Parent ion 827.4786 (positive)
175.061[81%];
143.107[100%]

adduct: [M+H]+
formula: C43H70O15
fragments: 175.061 C7H11O5+, 143.107 C8H15O2+
class: Steroids and steroid derivatives / Steroidal glycosides
name: Astragaloside II
smiles: C1(OC2CC3C4(C)CC(O)C(C5(C)CCC(C(C)(C)O)O5)C4(C)CCC34CC43CCC(OC4OCC(O)C(O)C4OC(C)=O)C(C)(C)C23)OC(CO)C(O)C(O)C1O
main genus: Astragalus
instrument: Orbitrap ID-X
collision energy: merged NCE 20/60
